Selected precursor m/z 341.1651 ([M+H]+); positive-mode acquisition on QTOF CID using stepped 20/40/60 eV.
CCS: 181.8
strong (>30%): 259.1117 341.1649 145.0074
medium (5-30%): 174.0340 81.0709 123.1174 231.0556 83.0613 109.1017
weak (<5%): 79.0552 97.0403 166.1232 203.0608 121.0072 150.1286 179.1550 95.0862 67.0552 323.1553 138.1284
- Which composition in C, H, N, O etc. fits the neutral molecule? C15H24N4O3S
- Translate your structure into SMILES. Cn1cc(S(=O)(=O)NCC(=O)N2CC(C)(C)C3CCCC32)cn1
